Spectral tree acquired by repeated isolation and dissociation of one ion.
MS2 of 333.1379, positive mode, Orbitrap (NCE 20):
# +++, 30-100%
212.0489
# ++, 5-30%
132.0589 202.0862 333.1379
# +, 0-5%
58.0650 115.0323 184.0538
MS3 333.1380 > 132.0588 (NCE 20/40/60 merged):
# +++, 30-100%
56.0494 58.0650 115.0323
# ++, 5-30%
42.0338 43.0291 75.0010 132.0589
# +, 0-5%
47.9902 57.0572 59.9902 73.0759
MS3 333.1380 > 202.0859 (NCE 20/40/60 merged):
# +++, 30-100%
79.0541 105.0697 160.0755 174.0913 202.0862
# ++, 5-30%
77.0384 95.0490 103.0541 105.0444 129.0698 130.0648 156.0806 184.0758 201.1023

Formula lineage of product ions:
C16H21N4O2S+ -(C12H11NO2)-> C4H10N3S+
C16H21N4O2S+ -(C4H9N3S)-> C12H12NO2+
- What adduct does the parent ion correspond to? [M+H]+
- Assigned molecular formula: C16H20N4O2S
- Top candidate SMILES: CC(C)=NNC1=NC(=O)C(CC(=O)Nc2cc(C)cc(C)c2)S1
